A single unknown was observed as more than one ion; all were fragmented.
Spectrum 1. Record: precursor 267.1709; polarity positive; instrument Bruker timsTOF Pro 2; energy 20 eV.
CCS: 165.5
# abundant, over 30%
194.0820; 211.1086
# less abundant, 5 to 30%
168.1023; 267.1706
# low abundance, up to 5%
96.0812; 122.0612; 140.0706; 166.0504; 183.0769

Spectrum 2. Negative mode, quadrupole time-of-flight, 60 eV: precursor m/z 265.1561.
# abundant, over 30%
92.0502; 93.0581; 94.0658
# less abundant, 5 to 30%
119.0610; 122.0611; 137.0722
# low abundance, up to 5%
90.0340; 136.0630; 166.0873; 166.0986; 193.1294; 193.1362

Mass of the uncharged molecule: 266.1636 from 267.1709 as [M+H]+; 266.1634 from 265.1561 as [M-H]-.
Molecular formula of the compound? C14H22N2O3
Fragment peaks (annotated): from the [M-H]- precursor, 122.0611 C7H8NO-; 119.0610 C7H7N2-; 94.0658 C6H8N-; 93.0581 C6H7N-; 92.0502 C6H6N-
Resolved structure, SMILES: CCOC(=O)c1c(C)[nH]c(C(=O)NC(C)(C)C)c1C
